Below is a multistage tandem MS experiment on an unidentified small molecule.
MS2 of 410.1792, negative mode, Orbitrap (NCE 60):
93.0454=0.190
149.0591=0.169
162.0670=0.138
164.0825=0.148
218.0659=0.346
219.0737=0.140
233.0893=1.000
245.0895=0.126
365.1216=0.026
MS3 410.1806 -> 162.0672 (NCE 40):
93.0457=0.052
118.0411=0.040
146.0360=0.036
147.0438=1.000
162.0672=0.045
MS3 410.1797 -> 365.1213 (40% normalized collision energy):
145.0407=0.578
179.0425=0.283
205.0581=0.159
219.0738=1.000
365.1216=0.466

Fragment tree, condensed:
C22H22F2N5O- -(C14H14F2N2)-> C8H8N3O-
C22H22F2N5O- -(C2H7N)-> C20H15F2N4O-
Name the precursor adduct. [M-H]-. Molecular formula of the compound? C22H23F2N5O. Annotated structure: c1(-c2cnc(C3CCN(c4ncccc4C(=O)N(C)C)CC3)[nH]2)ccc(F)c(F)c1.
